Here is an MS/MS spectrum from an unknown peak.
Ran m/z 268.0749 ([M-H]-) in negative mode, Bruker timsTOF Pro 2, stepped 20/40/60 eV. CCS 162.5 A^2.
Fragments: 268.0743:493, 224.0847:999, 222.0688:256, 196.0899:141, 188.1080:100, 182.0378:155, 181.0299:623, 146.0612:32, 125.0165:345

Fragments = 224.0847 C12H15ClNO-, 222.0688 C12H13ClNO-, 125.0165 C7H6Cl-
Formula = C13H16ClNO3
Rdbe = 6
Groups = carboxylic acid; amide; benzene ring; aryl chloride
Smiles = Cc1c(Cl)cccc1C(=O)N(CC(=O)O)C(C)C
